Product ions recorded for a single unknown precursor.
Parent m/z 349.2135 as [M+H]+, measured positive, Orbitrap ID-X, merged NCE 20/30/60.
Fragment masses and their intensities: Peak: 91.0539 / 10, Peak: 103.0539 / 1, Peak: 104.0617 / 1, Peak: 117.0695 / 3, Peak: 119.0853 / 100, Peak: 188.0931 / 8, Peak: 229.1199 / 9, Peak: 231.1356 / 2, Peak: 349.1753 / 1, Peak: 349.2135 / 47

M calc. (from [M+H]+): 349.2135 - 1.0073 = 348.2062 Da
15 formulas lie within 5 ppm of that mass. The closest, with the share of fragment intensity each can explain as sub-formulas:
C20H24N6 -0.1 ppm, 100%
C22H27F3 -0.8 ppm, 94%
C17H25FN6O -3.3 ppm, 100%
Equal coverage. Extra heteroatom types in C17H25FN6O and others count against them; C20H24N6 stands (-0.1 ppm, RDBE 12).
Which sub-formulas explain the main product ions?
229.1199 C11H13N6+, loss of C9H12
188.0931 C9H10N5+, loss of C11H15N
119.0853 C9H11+, loss of C11H14N6
117.0695 C9H9+, loss of C11H16N6
91.0539 C7H7+, loss of C13H18N6; benzyl/tropylium
Structure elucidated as Cc1ccc(C)c(CN2CCN(c3ccc(-n4cccn4)nn3)CC2)c1; its formula is C20H24N6.
